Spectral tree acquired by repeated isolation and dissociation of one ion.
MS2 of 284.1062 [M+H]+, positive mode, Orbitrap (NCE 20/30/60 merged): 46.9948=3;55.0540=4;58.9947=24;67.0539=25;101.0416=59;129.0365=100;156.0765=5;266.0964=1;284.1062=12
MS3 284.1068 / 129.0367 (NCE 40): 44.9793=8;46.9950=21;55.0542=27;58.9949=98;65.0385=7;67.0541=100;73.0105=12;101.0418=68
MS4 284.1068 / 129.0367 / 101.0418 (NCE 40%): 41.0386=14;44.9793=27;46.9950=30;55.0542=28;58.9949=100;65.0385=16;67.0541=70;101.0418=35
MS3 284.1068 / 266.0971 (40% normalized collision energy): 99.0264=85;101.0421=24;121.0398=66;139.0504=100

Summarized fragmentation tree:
C12H18N3O3S+, minus C6H9N3O2 gives C6H9OS+, minus CO gives C5H9S+
C12H18N3O3S+, minus H2O gives C12H16N3O2S+
Q: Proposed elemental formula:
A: C12H17N3O3S
Q: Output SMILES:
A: O=C(O)c1cc(CCNC(=O)C2CCSCC2)[nH]n1
